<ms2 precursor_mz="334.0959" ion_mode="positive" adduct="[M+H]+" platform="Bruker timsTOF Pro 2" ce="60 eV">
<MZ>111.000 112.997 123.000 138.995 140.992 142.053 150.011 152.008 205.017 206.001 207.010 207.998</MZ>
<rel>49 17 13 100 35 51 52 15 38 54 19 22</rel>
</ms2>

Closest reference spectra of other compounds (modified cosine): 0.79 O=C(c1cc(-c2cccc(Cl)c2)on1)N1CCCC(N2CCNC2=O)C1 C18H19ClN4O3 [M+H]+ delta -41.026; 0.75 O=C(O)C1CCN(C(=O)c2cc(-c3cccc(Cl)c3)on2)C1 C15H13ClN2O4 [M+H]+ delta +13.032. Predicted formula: C16H16ClN3O3. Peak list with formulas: 206.001 C10H5ClNO2+, 150.011 C8H5ClN+, 142.053 C9H6N2+. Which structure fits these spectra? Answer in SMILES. CC(=O)N1CCN(C(=O)c2cc(-c3cccc(Cl)c3)on2)CC1.
